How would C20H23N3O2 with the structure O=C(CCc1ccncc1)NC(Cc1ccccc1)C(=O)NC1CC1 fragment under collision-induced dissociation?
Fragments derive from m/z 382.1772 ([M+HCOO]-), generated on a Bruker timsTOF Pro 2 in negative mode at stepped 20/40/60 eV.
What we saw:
111.0570	3.1 <C5H7N2O->
133.0681	4.6 <C9H9O->
149.0725	56.7 <C8H9N2O->
186.0931	47.8 <C12H12NO->
203.1172	2.4
336.1735	100.0 <C20H22N3O2->
